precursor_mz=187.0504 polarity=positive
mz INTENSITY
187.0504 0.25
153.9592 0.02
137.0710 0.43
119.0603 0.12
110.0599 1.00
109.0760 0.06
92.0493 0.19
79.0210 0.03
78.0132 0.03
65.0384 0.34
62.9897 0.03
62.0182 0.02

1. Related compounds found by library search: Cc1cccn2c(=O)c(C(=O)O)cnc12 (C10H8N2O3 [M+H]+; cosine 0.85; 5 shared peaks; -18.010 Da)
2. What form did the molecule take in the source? [M+H-H2O]+
3. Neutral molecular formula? C10H8N2O3
4. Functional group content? carboxylic acid; pyridine; pyrimidine
5. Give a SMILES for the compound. Cc1ccn2c(=O)c(C(=O)O)cnc2c1
6. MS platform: Orbitrap ID-X, MSn scans merged into one pseudo-MS2
7. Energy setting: merged NCE 20/30/40/60
